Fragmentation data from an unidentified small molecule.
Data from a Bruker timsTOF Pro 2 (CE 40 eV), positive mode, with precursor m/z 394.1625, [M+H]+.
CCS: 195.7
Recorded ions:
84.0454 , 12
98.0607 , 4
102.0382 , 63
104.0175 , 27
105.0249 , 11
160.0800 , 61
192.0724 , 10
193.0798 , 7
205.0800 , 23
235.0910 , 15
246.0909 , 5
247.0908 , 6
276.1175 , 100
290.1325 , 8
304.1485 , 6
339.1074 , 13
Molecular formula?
C19H27N3O2S2
Structural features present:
amide, tertiary amine, nitrile, thiophene
Tentative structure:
CC1(C)CS(=O)CCN1CCC(=O)Nc1sc2c(c1C#N)CCCCC2
